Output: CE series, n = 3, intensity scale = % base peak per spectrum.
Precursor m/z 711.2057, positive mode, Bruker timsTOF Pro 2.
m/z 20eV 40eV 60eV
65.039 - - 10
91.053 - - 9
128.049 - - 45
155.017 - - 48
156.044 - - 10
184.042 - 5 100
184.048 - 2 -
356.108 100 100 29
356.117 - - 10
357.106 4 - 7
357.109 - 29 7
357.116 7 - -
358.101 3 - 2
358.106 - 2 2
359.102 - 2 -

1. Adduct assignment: [2M+H]+
2. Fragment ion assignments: 184.042 C8H10NO2S+
3. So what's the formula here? C18H17N3O3S
4. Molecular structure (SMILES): CNS(=O)(=O)c1cccc(CNC(=O)c2ccc3ccccc3n2)c1
5. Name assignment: N-{[3-(methylsulfamoyl)phenyl]methyl}quinoline-2-carboxamide
